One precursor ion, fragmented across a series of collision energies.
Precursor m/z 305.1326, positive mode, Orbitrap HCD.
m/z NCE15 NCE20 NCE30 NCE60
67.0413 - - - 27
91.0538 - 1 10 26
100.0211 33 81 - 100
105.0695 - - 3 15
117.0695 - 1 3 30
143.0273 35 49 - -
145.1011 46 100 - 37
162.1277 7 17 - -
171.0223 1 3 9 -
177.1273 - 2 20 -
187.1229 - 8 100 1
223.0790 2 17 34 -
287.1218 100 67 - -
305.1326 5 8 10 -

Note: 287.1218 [C16H19N2OS+] is the top peak at low CE, replaced by 100.0211 [C4H6NS+] once the energy is high.
- Adduct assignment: [M+H]+
- What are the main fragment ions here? 287.1218 C16H19N2OS+; 187.1229 C12H15N2+; 162.1277 C11H16N+; 145.1011 C11H13+; 143.0273 C5H7N2OS+; 117.0695 C9H9+; 105.0695 C8H9+; 100.0211 C4H6NS+
- What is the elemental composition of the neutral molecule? C16H20N2O2S
- In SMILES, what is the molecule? CC(O)(CCc1ccccc1)CNC(=O)Nc1cccs1
